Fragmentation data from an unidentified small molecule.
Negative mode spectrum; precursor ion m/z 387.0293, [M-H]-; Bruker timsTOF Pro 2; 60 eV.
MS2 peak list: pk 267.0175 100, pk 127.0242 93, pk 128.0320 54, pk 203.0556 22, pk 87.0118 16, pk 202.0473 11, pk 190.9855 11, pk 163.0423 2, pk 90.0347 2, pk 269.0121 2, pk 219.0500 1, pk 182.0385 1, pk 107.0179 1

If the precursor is [M-H]-, then M = 387.0293 + 1.0073 = 388.0366 Da.
Accurate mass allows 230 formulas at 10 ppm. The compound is C15H14F2N2O4S2 (+0.7 ppm, 9 rings plus double bonds).
Subformula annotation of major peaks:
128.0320 C6H4F2N-, loss of C9H9NO4S2
87.0118 C6HN-, loss of C9H12F2NO4S2
Fragment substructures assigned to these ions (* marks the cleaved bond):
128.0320 *Nc1cc(F)cc(F)c1
Identified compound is N1-cyclopropyl-N4-(3,5-difluorophenyl)benzene-1,4-disulfonamide; C15H14F2N2O4S2; O=S(=O)(Nc1cc(F)cc(F)c1)c1ccc(S(=O)(=O)NC2CC2)cc1
